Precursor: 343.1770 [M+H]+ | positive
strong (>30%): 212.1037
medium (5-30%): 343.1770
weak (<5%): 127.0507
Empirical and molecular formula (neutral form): C18H22N4O3
Key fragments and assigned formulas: 212.1037 C9H14N3O3+
Give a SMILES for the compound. O=C(CN1CCOCC1Cc1c[nH]c2ccccc12)N1CCNC1=O
Which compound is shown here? 1-(2-{3-[(1H-indol-3-yl)methyl]morpholin-4-yl}acetyl)imidazolidin-2-one
Instrument: Bruker timsTOF Pro 2
Which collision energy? 20 eV
CCS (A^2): 172.2
